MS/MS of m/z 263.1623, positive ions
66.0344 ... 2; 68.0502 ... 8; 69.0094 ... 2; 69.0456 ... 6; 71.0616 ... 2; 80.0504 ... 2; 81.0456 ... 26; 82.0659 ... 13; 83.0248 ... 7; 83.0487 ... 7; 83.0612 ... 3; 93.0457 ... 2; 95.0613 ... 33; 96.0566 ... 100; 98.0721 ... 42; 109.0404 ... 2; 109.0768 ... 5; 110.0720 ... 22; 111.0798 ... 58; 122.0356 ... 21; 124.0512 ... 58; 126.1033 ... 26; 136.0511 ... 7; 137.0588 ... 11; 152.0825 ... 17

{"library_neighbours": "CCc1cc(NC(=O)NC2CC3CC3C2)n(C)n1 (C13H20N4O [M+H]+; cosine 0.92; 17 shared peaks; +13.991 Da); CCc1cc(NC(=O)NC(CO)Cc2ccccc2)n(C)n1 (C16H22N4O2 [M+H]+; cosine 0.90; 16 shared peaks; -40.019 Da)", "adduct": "[M+H]+", "neutral_mass": "262.1542", "formula": "C12H18N6O", "precursor_ion": "C12H19N6O+", "fragments": "126.1033 C6H12N3+; 124.0512 C5H6N3O+; 98.0721 C4H8N3+; 96.0566 C4H6N3+; 95.0613 C5H7N2+", "name": "3-(3-ethyl-1-methyl-1H-pyrazol-5-yl)-1-[(3-methyl-1H-pyrazol-4-yl)methyl]urea", "smiles": "Cn1nc(CC)cc1NC(=O)NCc1c[nH]nc1C", "instrument": "Bruker timsTOF Pro 2", "collision_energy": "60 eV", "ccs": "166.0"}
